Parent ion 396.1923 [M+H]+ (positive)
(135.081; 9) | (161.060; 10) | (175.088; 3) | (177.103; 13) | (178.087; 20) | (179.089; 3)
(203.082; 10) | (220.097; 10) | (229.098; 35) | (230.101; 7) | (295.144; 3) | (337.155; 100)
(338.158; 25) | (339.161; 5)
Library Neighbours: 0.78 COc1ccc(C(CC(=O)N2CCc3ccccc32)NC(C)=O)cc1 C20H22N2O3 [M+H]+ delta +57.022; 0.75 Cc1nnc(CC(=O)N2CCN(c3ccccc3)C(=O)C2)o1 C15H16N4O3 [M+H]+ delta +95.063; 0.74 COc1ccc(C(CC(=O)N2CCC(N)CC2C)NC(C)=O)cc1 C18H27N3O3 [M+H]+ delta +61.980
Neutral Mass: 395.1845
Formula: C22H25N3O4
Fragments: 337.155 C20H21N2O3+; 229.098 C13H13N2O2+; 178.087 C10H12NO2+
Smiles: O(C)c1ccc(C(CC(=O)Nc2ccc3c(c2)CCN3C(C)=O)NC(C)=O)cc1
Name: N-(1-acetyl-2,3-dihydro-1H-indol-5-yl)-3-acetamido-3-(4-methoxyphenyl)propanamide
Instrument: Bruker timsTOF Pro 2
Collision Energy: 20 eV
Ccs: 198.1
